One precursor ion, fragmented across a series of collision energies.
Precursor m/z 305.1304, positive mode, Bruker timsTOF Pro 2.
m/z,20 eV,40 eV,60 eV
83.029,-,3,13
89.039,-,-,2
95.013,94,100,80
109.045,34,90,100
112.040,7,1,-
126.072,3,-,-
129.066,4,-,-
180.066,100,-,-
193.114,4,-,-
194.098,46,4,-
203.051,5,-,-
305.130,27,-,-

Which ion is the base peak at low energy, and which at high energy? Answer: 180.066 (C9H10NO3+) and 109.045 (C7H6F+), respectively.
Adduct: [M+H]+
Formula: C16H17FN2O3
Smiles: N(CCCC(=O)NCc1ccc(F)cc1)C(=O)c1ccco1
